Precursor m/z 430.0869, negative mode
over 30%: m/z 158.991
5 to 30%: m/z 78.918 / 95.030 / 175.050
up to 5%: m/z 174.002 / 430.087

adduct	[M-H]-
formula	C20H18FN3O5S
fragments	95.030 C6H4F-
groups	amide, imide, sulfonamide, benzene ring, pyrrolidine, aryl fluoride
smiles	CN1C(=O)c2cccc(NC(=O)C3CCCN3S(=O)(=O)c3ccc(F)cc3)c2C1=O
instrument	Orbitrap ID-X
collision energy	NCE 45
